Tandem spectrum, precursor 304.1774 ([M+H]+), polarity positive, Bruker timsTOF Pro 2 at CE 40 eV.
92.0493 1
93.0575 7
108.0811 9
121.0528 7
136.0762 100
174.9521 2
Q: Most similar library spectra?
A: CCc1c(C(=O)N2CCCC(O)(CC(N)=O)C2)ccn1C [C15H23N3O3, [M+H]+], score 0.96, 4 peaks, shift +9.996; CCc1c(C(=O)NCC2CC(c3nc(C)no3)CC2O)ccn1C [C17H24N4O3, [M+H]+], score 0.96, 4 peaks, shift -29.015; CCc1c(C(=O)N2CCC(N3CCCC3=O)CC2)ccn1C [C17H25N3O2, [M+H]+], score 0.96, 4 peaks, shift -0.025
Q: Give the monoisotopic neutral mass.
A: 303.1695
Q: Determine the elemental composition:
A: C15H21N5O2
Q: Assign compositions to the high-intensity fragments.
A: 136.0762 C8H10NO+, 121.0528 C5H5N4+, 108.0811 C7H10N+, 93.0575 C6H7N+
Q: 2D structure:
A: CCc1c(C(=O)N2CC(OC)C(c3c[nH]nn3)C2)ccn1C
Q: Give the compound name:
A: 4-[(3S,4S)-1-(2-ethyl-1-methyl-1H-pyrrole-3-carbonyl)-4-methoxypyrrolidin-3-yl]-1H-1,2,3-triazole
